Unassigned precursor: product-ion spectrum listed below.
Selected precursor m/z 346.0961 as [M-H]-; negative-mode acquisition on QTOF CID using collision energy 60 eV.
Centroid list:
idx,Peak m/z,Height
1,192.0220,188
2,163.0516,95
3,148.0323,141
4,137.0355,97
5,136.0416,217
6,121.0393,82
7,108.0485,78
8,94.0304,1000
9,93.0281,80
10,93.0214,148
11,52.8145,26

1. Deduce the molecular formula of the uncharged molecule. C17H18ClN3O3
2. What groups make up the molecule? amide, methoxy, aniline nitrogen, benzene ring, pyridine, pyrrolidine, aryl chloride
3. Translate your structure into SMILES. COc1ccc(Cl)cc1N1CCC(NC(=O)c2cc[nH]c(=O)c2)C1
